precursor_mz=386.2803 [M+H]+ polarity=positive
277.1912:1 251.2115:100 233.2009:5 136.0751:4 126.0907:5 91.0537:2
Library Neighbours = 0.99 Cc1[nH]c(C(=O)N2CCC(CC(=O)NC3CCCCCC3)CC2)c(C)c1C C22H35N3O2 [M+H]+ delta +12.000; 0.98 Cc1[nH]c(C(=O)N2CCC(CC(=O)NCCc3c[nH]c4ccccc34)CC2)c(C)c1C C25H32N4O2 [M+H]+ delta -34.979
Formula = C23H35N3O2
Fragments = 251.2115 C15H27N2O+, 233.2009 C15H25N2+, 126.0907 C7H12NO+
Rdbe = 8
Name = N-[2-(CYCLOHEX-1-EN-1-YL)ETHYL]-2-[1-(3,4,5-TRIMETHYL-1H-PYRROLE-2-CARBONYL)PIPERIDIN-4-YL]ACETAMIDE
Smiles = Cc1[nH]c(C(=O)N2CCC(CC(=O)NCCC3=CCCCC3)CC2)c(C)c1C
Instrument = Orbitrap ID-X
Collision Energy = 20% (normalized)
